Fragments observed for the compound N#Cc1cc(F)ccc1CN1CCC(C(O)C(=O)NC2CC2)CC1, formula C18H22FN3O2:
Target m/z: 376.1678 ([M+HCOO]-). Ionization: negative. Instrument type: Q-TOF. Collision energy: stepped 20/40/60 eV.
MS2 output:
330.1620 (100) (C18H21FN3O2-); 245.1093 (17) (C14H14FN2O-); 225.1030 (6) (C14H13N2O-)
CCS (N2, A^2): 191.7
